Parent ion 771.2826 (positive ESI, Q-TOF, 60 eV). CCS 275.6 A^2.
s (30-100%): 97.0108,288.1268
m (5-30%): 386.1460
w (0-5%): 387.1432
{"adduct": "[2M+H]+", "formula": "C19H20FN5OS", "smiles": "c1cc(F)ccc1-n1nc(C(=O)N2CCN(Cc3cccs3)CC2)nc1C", "name": "1-[1-(4-fluorophenyl)-5-methyl-1H-1,2,4-triazole-3-carbonyl]-4-[(thiophen-2-yl)methyl]piperazine"}
